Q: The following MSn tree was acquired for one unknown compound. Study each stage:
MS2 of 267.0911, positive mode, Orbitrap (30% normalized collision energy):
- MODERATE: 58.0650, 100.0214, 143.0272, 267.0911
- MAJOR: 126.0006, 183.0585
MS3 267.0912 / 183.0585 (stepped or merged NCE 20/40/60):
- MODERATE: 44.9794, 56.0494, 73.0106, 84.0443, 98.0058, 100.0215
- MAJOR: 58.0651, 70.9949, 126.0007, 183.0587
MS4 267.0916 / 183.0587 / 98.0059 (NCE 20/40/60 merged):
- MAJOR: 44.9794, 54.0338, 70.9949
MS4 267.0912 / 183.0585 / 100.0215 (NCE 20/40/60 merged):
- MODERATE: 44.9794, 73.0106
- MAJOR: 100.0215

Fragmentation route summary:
C11H15N4O2S+, minus C3H4N2O gives C8H11N2OS+, minus C4H7NO gives C4H4NS+
C11H15N4O2S+, minus C3H4N2O gives C8H11N2OS+, minus C4H5NO gives C4H6NS+
Adduct: [M+H]+
Formula: C11H14N4O2S
Smiles: Cc1nc(C(C)(C)NC(=O)c2scnc2C)no1
